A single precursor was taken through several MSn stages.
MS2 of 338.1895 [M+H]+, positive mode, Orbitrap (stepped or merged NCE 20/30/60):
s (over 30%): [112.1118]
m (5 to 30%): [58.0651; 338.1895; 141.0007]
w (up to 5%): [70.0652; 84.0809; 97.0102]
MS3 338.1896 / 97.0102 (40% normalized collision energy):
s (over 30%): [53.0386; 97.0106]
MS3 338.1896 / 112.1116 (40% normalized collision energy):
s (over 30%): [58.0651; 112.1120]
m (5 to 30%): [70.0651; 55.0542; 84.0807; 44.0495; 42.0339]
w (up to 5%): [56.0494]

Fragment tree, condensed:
C17H28N3O2S+, minus C12H23N3O2 gives C5H5S+
C17H28N3O2S+, minus C10H14N2O2S gives C7H14N+
1. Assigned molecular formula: C17H27N3O2S
2. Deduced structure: N1(C(=O)c2sccc2OC)CCN(CC2CCCCN2C)CC1
